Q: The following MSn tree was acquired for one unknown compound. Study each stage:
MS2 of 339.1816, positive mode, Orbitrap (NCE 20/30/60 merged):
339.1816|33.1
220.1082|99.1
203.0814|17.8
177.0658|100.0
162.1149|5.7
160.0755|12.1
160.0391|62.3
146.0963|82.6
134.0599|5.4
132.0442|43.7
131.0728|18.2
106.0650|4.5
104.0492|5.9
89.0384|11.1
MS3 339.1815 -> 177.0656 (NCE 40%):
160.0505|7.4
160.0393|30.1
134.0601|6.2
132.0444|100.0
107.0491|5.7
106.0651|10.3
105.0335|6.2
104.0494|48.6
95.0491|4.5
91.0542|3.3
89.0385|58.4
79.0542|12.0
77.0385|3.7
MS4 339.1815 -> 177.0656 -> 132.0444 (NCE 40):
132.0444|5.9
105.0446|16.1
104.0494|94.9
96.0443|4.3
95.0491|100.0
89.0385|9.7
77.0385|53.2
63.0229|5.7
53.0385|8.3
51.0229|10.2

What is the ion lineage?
C19H23N4O2+ -(C10H14N2)-> C9H9N2O2+ -(CH3NO)-> C8H6NO+
ADDUCT	[M+H]+
FORMULA	C19H22N4O2
SMILES	CN1CCN(C(=O)c2ccc(CNC(N)=O)cc2)Cc2ccccc21
